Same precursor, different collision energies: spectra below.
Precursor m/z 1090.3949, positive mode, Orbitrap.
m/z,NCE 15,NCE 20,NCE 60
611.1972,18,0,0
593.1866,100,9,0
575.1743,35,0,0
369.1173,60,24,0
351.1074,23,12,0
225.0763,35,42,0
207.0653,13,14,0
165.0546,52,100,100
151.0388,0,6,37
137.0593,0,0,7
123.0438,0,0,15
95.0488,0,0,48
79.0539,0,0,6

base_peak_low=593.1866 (C28H33O14+); base_peak_high=165.0546 (C9H9O3+)
ADDUCT	[M+NH4]+
FRAGMENTS	611.1972 C28H35O15+; 593.1866 C28H33O14+; 575.1743 C28H31O13+; 369.1173 C17H21O9+; 351.1074 C17H19O8+; 165.0546 C9H9O3+; 95.0488 C6H7O+
FORMULA	C48H64O27
NP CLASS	Terpenoids; Monoterpenoids; Secoiridoid monoterpenoids
SMILES	CC=C1C(OC2OC(CO)C(O)C(O)C2O)OC=C(C(=O)OC)C1CC(=O)OCC1OC(OCCc2ccc(O)cc2)C(OC(=O)CC2C(C(=O)OC)=COC(OC3OC(CO)C(O)C(O)C3O)C2=CC)C(O)C1O
NAME	Oleonuezhenide
MAIN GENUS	Ligustrum
